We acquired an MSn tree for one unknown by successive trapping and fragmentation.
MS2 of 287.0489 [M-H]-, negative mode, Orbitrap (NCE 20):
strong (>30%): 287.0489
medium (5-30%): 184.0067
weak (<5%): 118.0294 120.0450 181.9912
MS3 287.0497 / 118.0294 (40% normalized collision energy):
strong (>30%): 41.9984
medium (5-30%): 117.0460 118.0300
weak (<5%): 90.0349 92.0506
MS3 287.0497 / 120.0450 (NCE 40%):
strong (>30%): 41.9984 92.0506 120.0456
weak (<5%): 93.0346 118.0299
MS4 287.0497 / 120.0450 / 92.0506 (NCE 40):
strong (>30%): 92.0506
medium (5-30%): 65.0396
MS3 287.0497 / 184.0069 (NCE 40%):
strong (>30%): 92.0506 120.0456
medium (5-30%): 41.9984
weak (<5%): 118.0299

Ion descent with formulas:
C14H11N2O3S-, minus C7H7NO2S gives C7H4NO-
C14H11N2O3S-, minus C7H5NO2S gives C7H6NO-, minus CO gives C6H6N-
C14H11N2O3S-, minus C7H5N gives C7H6NO3S-
Formula: C14H12N2O3S
Smiles: O=C1Nc2ccccc2S(=O)(=O)N1Cc1ccccc1
